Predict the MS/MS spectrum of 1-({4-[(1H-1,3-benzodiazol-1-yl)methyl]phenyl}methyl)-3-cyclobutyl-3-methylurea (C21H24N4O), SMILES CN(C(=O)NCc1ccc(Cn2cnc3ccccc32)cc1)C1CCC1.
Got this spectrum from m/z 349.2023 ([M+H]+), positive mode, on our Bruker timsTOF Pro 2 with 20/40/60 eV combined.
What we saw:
LARGE (> 30 %): 231.150 | MEDIUM (5–30 %): 84.081 86.097 91.054 112.076 119.071 174.128 349.203 | SMALL (≤ 5 %): 120.080 132.081 146.061 177.103 264.113
